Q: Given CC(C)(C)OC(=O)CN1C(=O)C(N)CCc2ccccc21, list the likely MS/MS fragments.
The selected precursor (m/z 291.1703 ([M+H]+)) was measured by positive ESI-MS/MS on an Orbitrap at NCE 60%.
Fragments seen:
> (118.0651, 100) <C8H8N+>
> (130.0652, 31) <C9H8N+>
> (131.0729, 32) <C9H9N+>
> (132.0808, 6) <C9H10N+>
> (144.0808, 31) <C10H10N+>
> (162.0915, 12) <C10H12NO+>
> (164.0707, 8) <C9H10NO2+>
> (190.0865, 44) <C11H12NO2+>
